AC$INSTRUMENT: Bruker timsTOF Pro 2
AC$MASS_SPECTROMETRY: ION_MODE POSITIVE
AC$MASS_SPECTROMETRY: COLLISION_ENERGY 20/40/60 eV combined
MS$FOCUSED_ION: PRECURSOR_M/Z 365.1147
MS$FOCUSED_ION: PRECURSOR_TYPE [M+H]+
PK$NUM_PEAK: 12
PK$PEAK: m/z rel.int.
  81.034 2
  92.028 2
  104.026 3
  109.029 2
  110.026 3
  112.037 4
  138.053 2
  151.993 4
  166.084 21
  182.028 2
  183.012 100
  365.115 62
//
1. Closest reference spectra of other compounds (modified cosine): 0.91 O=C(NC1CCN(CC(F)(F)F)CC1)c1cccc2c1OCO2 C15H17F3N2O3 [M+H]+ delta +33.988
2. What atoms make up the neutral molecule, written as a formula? C15H19F3N2O3S
3. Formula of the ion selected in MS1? C15H20F3N2O3S+
4. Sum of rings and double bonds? 6
5. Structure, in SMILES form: CS(=O)(=O)c1ccccc1C(=O)NC1CCN(CC(F)(F)F)CC1
6. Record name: 2-methanesulfonyl-N-[1-(2,2,2-trifluoroethyl)piperidin-4-yl]benzamide
